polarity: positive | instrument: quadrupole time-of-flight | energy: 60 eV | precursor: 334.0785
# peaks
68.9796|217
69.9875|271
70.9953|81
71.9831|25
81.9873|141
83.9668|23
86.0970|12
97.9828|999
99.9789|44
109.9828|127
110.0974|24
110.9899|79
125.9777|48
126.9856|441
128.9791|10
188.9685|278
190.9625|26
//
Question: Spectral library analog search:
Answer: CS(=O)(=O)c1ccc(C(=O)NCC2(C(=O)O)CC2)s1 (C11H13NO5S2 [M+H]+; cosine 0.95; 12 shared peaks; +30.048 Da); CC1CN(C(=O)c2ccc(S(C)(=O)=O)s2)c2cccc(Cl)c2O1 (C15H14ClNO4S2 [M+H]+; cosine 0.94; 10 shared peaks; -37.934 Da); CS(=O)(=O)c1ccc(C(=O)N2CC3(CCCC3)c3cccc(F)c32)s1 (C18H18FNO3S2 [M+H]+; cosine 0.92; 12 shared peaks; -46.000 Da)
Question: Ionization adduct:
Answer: [M+H]+
Question: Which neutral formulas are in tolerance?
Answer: C13H19NO5S2 (+2.3 ppm), C14H18ClFNO3P (+4.6 ppm), C13H12ClN7O2 (-8.6 ppm); 80 CHNOPSFCl formulas within 10 ppm
Question: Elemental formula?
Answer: C13H19NO5S2
Question: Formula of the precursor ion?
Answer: C13H20NO5S2+
Question: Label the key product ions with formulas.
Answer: 188.9685 C6H5O3S2+; 110.9899 C5H3OS+; 109.9828 C5H2OS+; 81.9873 C4H2S+
Question: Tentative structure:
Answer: CC(C)CN(CCC(=O)O)C(=O)c1ccc(S(C)(=O)=O)s1
